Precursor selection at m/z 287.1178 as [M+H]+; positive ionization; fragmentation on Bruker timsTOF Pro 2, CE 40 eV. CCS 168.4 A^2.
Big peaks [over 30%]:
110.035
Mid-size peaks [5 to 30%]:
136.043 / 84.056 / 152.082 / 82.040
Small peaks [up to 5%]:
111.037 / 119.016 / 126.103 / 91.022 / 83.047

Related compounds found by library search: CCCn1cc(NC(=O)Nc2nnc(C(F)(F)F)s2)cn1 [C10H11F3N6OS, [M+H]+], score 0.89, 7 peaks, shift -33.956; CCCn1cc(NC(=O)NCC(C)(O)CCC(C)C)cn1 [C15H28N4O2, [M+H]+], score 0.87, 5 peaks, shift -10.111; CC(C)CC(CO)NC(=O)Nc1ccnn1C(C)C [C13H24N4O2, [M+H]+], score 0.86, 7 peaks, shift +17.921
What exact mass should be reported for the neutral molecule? 286.1100
Possible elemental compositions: C11H18N4O3S (+2.0 ppm), C18H19ClO (-6.7 ppm), C11H21ClF2N2S (+8.1 ppm); 32 CHNOPSFCl formulas within 10 ppm
From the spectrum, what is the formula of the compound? C11H18N4O3S
Annotated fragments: 152.082 C7H10N3O+, 136.043 C4H10NO2S+, 126.103 C6H12N3+, 119.016 C4H7O2S+, 110.035 C4H4N3O+, 84.056 C3H6N3+, 82.040 C3H4N3+
SMILES: CC(C)n1ccc(NC(=O)NC2CCS(=O)(=O)C2)n1
